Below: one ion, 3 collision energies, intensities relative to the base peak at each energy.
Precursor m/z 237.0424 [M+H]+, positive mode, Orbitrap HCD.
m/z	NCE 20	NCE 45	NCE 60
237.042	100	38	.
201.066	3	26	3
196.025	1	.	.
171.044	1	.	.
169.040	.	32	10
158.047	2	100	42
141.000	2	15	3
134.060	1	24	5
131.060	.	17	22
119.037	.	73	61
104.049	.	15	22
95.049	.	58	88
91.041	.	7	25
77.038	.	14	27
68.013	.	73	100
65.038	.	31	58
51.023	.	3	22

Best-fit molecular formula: C11H9ClN2O2
Output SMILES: c1cccc(-n2nc(Cl)cc(OC)c2=O)c1
